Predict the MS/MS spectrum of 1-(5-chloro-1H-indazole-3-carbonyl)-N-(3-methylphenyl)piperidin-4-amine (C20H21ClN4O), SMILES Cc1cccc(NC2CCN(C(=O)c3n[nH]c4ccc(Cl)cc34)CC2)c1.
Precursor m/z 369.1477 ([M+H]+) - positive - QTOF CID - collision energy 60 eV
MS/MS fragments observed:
84.0819 4
116.0376 3
123.0003 7
123.9957 29
151.0069 11
179.0013 100
